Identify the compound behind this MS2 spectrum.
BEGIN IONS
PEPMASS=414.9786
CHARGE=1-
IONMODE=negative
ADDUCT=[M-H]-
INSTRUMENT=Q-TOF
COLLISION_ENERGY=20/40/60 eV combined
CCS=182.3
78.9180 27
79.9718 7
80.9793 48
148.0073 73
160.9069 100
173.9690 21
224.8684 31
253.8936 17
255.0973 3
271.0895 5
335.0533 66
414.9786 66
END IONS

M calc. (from [M-H]-): 414.9786 + 1.0073 = 415.9859 Da
Allowing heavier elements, C15H17BrN2O3S2 fits at -1.3 ppm (RDBE 8).
Assigned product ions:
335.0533 C15H15N2O3S2-, loss of hydrogen bromide (BrH)
253.8936 C5H5BrNO2S2-, loss of C10H11NO
224.8684 C4H2BrO2S2-, loss of C11H14N2O
173.9690 C5H4NO2S2-, loss of C10H12BrNO
160.9069 C4H2BrS-, loss of C11H14N2O3S
80.9793 C4HS-, loss of C11H15BrN2O3S
78.9180 Br-, loss of C15H16N2O3S2; bromide
Give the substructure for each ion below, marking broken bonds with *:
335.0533 *c1ccc(S(=O)(=O)N(C)CC(=O)Nc2ccccc2CC)s1
253.8936 *N(C)S(=O)(=O)c1ccc(Br)s1
224.8684 *S(=O)(=O)c1ccc(Br)s1
173.9690 *c1ccc(S(=O)(=O)N(*)C)s1
The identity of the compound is CCc1ccccc1NC(=O)CN(C)S(=O)(=O)c1ccc(Br)s1, formula C15H17BrN2O3S2.
